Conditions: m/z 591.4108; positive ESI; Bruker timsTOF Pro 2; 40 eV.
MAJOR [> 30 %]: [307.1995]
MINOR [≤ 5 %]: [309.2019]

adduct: [2M+Na]+
formula: C15H28N2O3
fragments: 307.1995 C15H28N2NaO3+
